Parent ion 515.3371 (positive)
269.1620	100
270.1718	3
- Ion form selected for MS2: [2M+Na]+
- Neutral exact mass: 246.1732
- MolecularFormula: C15H22N2O
- Determine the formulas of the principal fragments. 269.1620 C15H22N2NaO+
- Rings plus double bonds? 6
- Instrument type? Bruker timsTOF Pro 2
- CE: 40 eV
- CCS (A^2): 245.5
